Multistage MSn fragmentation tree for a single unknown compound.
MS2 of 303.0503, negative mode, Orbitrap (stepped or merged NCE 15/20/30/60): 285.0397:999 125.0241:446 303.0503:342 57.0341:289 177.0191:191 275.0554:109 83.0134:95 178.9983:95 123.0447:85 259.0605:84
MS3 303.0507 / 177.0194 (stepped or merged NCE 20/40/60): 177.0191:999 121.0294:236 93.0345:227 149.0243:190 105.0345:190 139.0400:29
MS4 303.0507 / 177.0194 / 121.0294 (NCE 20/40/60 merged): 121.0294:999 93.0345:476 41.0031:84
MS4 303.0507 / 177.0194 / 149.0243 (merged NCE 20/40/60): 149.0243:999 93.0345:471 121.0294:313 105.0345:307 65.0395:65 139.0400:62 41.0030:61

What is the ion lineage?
C15H11O7-, minus C6H6O3 gives C9H5O4-, minus C2O2 gives C7H5O2-
C15H11O7-, minus C6H6O3 gives C9H5O4-, minus CO gives C8H5O3-
Question: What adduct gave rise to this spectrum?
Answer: [M-H]-
Question: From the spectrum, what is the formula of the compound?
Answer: C15H12O7
Question: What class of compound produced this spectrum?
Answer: Flavans
Question: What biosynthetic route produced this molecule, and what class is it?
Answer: Shikimates and Phenylpropanoids / Flavonoids / Dihydroflavonols
Question: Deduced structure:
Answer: O=C1c2c(O)cc(O)cc2OC(c2ccc(O)c(O)c2)C1O
Question: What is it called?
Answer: Taxifolin
Question: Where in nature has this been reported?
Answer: Silybum marianum, Pinus sylvestris, Acacia mearnsii, Acacia carneorum, among others
